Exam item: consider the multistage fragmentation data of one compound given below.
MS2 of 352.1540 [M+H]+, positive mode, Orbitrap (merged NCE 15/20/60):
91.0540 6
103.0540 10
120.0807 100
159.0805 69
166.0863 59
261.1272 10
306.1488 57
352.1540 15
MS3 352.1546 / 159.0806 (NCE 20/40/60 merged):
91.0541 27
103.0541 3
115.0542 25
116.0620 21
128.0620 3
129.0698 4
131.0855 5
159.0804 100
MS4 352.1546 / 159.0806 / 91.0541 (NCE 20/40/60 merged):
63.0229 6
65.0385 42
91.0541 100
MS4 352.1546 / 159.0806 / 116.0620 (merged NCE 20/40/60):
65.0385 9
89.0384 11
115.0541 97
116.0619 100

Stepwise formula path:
C21H22NO4+, minus C10H11NO3 gives C11H11O+, minus C4H4O gives C7H7+
C21H22NO4+, minus C10H11NO3 gives C11H11O+, minus C2H3O gives C9H8+
{"formula": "C21H21NO4", "smiles": "Cc1cc2occ(CC(=O)NC(Cc3ccccc3)C(=O)O)c2cc1C"}
